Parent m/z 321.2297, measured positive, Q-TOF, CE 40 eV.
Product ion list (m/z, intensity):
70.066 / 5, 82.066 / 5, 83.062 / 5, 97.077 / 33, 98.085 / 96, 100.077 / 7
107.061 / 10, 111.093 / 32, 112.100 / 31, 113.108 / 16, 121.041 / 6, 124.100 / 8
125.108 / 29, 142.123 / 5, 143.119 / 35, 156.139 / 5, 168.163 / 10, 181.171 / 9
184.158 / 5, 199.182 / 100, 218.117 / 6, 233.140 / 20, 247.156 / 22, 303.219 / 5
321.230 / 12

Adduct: [M+H]+
Formula: C17H28N4O2
Smiles: CC(C)(C)C(O)CN1CCN(CC(=O)Nc2cccnc2)CC1
